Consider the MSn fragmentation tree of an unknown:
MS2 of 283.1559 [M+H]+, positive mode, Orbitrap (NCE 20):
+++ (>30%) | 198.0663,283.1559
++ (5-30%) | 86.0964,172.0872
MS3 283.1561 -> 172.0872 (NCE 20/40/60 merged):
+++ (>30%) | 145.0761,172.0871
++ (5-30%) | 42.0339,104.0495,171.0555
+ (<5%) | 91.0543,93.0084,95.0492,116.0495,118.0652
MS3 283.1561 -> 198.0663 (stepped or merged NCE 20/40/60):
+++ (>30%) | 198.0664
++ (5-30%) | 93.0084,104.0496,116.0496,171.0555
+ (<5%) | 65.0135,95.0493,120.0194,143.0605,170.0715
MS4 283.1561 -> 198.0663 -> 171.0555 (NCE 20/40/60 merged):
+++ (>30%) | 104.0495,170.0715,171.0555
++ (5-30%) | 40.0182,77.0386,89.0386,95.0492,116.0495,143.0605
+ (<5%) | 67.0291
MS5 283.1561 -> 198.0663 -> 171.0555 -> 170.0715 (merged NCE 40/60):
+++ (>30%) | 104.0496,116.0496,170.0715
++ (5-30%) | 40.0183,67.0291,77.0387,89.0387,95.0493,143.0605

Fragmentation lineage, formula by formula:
C16H19N4O+ -(C6H9NO)-> C10H10N3+
C16H19N4O+ -(C5H11N)-> C11H8N3O+ -(CHN)-> C10H7N2O+
{"formula": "C16H18N4O", "smiles": "CC1(NC(=O)Nc2cnc(-c3ccccc3)nc2)CCC1"}
